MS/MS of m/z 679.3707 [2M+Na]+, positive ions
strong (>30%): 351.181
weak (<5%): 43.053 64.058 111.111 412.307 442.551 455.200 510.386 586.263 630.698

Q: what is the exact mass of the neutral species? 328.1899. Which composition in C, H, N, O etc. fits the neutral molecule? C18H24N4O2. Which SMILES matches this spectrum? Cc1cc(NC(=O)N2CCOC(c3ccccc3)C2)nn1C(C)C. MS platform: Bruker timsTOF Pro 2. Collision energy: 60 eV. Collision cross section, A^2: 268.8.
